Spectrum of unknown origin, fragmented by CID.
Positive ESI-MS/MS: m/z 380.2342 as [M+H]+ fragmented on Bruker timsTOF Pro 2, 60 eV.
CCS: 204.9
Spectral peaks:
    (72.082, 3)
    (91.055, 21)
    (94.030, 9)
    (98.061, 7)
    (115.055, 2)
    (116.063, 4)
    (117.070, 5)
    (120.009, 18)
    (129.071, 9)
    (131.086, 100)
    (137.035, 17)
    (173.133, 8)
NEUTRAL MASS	379.2260
DIAGNOSTIC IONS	91.055 = benzyl/tropylium
FORMULA	C23H29N3O2
GROUPS	amide, benzene ring, pyrrolidine
NAME	N-[(1S)-7-(propan-2-yl)-1,2,3,4-tetrahydronaphthalen-1-yl]-5-(pyrrolidine-1-carbonyl)-1H-pyrrole-3-carboxamide
SMILES	CC(C)c1ccc2c(c1)C(NC(=O)c1c[nH]c(C(=O)N3CCCC3)c1)CCC2
